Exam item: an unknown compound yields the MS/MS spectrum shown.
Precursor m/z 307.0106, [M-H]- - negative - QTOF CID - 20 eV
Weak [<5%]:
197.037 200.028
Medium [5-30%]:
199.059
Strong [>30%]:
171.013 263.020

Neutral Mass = 308.0177
Precursor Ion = C14H11O4S2-
Fragments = 263.020 C13H11O2S2-, 200.028 C12H8OS-
Formula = C14H12O4S2
Rdbe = 9
Groups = carboxylic acid; sulfone; benzene ring
Smiles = CS(=O)(=O)c1ccc(Sc2ccccc2C(=O)O)cc1
